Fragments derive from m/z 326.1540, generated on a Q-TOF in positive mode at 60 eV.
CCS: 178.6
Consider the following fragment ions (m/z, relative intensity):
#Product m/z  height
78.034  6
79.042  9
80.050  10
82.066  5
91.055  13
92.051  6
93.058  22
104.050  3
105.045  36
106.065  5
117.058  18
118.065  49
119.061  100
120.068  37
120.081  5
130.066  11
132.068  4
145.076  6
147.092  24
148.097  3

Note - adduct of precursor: [M+H]+
If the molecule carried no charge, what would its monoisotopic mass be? 325.1460
Candidate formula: C15H23N3O3S
Precursor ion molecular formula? C15H24N3O3S+
Double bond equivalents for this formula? 6
2D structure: COC1CCN(S(=O)(=O)N2CCCC2c2cccnc2)CC1
